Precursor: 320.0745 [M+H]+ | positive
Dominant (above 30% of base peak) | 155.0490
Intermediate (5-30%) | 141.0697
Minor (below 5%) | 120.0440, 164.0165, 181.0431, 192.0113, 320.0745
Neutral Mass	319.0667
Formula	C19H13NO2S
Fragments	155.0490 C11H7O+; 141.0697 C11H9+
Name	2-[(Benzoxazole-2-ylthio)acetyl]naphthalene
Smiles	O=C(CSc1nc2ccccc2o1)c1ccc2ccccc2c1
Instrument	Orbitrap ID-X
Collision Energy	NCE 30
